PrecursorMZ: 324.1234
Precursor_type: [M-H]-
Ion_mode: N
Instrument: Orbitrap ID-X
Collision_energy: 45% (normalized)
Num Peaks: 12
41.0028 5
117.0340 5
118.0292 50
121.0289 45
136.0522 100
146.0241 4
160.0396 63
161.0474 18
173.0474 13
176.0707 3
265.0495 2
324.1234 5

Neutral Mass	325.1314
Precursor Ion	C19H18NO4-
Fragments	160.0396 C9H6NO2-; 136.0522 C8H8O2-; 121.0289 C7H5O2-
Formula	C19H19NO4
Rdbe	11
Groups	methoxy, aniline nitrogen, benzene ring
Smiles	COc1ccc(CCNc2cc(=O)oc3ccccc23)cc1OC
Name	4-{[2-(3,4-dimethoxyphenyl)ethyl]amino}-2H-chromen-2-one
